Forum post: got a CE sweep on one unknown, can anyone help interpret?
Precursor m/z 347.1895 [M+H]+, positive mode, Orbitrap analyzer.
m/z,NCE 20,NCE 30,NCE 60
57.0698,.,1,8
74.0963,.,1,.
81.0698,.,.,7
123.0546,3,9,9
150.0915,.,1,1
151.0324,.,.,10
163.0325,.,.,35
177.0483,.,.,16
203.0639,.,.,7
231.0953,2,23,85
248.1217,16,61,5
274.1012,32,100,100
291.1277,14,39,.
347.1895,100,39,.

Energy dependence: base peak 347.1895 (C18H27N4OS+) at low CE -> 274.1012 (C14H16N3OS+) at high CE.
Question: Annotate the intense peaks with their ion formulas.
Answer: 291.1277 C14H19N4OS+, 274.1012 C14H16N3OS+, 248.1217 C13H18N3S+, 231.0953 C13H15N2S+, 177.0483 C9H9N2S+, 163.0325 C8H7N2S+, 151.0324 C7H7N2S+
Question: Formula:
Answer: C18H26N4OS
Question: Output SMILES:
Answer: s1c(N2CCC(CNC(=O)NC(C)(C)C)CC2)nc2ccccc12
